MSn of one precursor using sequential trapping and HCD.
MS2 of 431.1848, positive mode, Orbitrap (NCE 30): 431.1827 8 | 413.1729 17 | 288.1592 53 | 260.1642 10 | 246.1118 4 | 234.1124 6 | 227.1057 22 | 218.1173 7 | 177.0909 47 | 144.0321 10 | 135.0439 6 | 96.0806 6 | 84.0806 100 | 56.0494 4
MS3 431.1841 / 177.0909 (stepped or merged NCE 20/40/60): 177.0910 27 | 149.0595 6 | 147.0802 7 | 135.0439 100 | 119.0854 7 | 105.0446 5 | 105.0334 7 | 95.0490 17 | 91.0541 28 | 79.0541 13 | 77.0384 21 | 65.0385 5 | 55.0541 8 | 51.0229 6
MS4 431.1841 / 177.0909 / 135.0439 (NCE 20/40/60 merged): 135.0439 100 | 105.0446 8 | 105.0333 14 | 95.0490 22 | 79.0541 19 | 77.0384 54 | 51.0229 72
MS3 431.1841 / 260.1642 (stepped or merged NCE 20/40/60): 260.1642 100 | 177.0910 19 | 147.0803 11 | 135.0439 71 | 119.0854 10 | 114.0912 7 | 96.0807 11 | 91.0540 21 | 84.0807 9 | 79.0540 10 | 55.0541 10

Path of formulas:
C22H28ClN4O3+, minus C11H15ClN4O gives C11H13O2+, minus C3H6 gives C8H7O2+
C22H28ClN4O3+, minus C6H6ClN3O gives C16H22NO2+
Question: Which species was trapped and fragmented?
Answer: [M+H]+
Question: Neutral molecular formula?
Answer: C22H27ClN4O3
Question: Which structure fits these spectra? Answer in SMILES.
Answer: CN(c1ncc(Cl)cn1)C1CCN(C(=O)COc2cccc3c2OC(C)(C)C3)CC1
